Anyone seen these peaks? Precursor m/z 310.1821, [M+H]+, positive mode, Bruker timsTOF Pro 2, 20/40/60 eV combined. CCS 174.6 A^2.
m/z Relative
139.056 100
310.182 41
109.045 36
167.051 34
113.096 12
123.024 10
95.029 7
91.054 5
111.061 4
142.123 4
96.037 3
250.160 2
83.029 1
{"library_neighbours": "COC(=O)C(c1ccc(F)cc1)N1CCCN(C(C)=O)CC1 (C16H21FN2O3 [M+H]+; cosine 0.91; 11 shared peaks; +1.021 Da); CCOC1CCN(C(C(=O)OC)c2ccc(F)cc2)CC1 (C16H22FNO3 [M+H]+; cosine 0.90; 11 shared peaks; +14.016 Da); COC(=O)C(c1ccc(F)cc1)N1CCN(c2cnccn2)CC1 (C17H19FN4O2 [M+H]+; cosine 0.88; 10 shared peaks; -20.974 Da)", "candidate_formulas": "C17H24FNO3 (+2.6 ppm), C15H26F3NS (+3.3 ppm), C10H21F2N7O2 (+7.6 ppm), C12H27N3O4S (+8.4 ppm); 19 CHNOPSFCl formulas within 10 ppm", "formula": "C17H24FNO3", "precursor_ion": "C17H25FNO3+", "fragments": "167.051 C9H8FO2+; 139.056 C8H8FO+; 109.045 C7H6F+", "groups": "ester, methoxy, tertiary amine, benzene ring, aryl fluoride", "name": "methyl 2-(4-fluorophenyl)-2-{methyl[2-(oxan-4-yl)ethyl]amino}acetate", "smiles": "COC(=O)C(c1ccc(F)cc1)N(C)CCC1CCOCC1"}
